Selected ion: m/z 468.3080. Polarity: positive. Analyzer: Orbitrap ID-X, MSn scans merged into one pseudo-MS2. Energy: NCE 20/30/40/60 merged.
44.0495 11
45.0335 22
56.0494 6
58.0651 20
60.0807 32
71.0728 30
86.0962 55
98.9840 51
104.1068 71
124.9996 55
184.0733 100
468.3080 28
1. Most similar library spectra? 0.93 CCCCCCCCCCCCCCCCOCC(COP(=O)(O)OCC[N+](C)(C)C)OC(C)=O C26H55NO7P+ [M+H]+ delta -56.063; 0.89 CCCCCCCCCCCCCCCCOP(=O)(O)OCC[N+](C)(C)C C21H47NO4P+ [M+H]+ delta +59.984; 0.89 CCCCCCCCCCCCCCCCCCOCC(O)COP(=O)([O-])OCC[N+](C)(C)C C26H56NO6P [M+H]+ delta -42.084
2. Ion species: [M]+
3. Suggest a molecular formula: C22H47NO7P+
4. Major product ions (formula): 184.0733 C5H15NO4P+; 104.1068 C5H14NO+; 86.0962 C5H12N+
5. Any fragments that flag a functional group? 184.0733 = phosphocholine head group, 104.1068 = choline, 60.0807 = protonated trimethylamine, 58.0651 = dimethyliminium
6. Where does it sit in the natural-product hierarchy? Fatty acids; Glycerophospholipids; Glycerophosphocholines
7. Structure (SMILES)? CCCCCCCCCCCCCC(=O)OCC(O)COP(=O)(O)OCC[N+](C)(C)C
8. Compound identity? 1-Myristoyl-sn-glycero-3-phosphocholine
